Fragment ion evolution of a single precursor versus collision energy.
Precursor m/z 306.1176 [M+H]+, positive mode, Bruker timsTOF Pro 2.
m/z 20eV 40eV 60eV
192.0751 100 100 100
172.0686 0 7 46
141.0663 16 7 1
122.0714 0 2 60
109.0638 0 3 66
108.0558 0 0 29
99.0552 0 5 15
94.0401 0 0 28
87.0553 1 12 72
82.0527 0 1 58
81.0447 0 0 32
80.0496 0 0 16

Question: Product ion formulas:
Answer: 192.0751 C7H9F3N3+, 172.0686 C7H8F2N3+, 141.0663 C6H9N2O2+, 122.0714 C6H8N3+, 108.0558 C5H6N3+, 99.0552 C4H7N2O+, 94.0401 C4H4N3+, 87.0553 C3H7N2O+
Question: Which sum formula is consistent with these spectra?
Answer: C11H14F3N5O2
Question: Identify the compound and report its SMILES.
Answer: CC(Nc1ccn(CC(F)(F)F)n1)C(=O)N1CCNC1=O
Question: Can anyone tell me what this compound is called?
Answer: 1-(2-{[1-(2,2,2-trifluoroethyl)-1H-pyrazol-3-yl]amino}propanoyl)imidazolidin-2-one
